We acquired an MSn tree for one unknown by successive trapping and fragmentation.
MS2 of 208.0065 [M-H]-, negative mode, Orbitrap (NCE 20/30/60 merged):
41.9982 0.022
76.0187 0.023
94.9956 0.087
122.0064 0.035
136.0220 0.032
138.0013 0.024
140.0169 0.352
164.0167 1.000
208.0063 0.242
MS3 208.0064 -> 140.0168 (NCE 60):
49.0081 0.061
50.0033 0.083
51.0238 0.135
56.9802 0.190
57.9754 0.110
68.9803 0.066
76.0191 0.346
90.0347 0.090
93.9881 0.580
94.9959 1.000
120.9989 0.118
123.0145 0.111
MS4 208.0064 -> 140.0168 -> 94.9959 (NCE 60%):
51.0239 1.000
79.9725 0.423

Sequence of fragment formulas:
C9H6NO3S- -(C3O2)-> C6H6NOS- -(CH3NO)-> C5H3S-
Question: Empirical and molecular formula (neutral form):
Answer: C9H7NO3S
Question: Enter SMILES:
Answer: O=C1CSc2cc(C(=O)O)ccc2N1
